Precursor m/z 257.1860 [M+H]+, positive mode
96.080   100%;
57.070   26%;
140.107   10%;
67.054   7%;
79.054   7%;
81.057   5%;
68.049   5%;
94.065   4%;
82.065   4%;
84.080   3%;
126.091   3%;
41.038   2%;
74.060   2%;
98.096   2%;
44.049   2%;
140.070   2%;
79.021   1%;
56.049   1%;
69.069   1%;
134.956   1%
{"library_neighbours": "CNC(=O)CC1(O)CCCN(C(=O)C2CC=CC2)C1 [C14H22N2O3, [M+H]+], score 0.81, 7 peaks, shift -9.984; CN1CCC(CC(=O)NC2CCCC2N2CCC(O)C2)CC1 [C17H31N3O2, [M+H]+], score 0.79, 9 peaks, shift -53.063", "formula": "C13H24N2O3", "precursor_ion": "C13H25N2O3+", "fragments": "140.107 C8H14NO+, 96.080 C6H10N+, 79.054 C6H7+, 67.054 C5H7+, 57.070 C4H9+", "diagnostic_ions": "84.080 = tetrahydropyridinium (piperidine type), 57.070 = butyl cation", "groups": "secondary amine; carbamate; piperidine; morpholine", "smiles": "CC(C)(C)OC(=O)N1CCC2(CC1)CNCCO2", "instrument": "Orbitrap ID-X", "collision_energy": "60% (normalized)"}
